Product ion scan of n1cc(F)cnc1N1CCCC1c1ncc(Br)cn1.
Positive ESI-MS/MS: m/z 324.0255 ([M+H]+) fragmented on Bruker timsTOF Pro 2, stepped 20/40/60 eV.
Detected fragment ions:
<masses>97.020 99.036 126.047 131.061 132.069 152.062 158.956 166.078 195.964 198.987 210.987 324.026</masses>
<heights>11 8 50 5 6 9 6 52 11 8 20 100</heights>
